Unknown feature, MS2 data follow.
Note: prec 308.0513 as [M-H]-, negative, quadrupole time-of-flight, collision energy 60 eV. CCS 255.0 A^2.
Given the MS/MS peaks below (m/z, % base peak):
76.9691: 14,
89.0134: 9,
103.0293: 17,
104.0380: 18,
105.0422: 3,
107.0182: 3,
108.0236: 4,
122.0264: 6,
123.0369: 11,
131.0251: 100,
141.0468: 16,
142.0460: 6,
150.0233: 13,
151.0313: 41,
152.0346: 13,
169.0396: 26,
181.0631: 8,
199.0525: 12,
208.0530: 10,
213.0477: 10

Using [M-H]-, the arithmetic 308.0513 + 1.0073 gives 309.0586 Da for M.
Formula: C13H12FN3O3S, +0.8 ppm, RDBE 9 (one of 67 candidates at 10 ppm).
Taking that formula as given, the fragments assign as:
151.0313 C7H4FN2O-, loss of C6H7NO2S
131.0251 C7H3N2O-, loss of C6H8FNO2S
104.0380 C6H4N2-, loss of C7H7FNO3S
103.0293 C6H3N2-, loss of C7H8FNO3S
76.9691 CHO2S-, loss of C12H10FN3O
Annotation: CS(=O)(=O)Nc1cc(NC(=O)c2ccccn2)ccc1F, C13H12FN3O3S
